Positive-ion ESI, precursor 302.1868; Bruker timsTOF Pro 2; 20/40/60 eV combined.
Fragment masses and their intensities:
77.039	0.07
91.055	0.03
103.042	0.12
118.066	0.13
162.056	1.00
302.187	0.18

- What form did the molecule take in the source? [M+H]+
- What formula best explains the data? C17H23N3O2
- Structure, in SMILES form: c1c(CN2CCC3(CCN(C)C3)C2)ccc2c1oc(=O)n2C
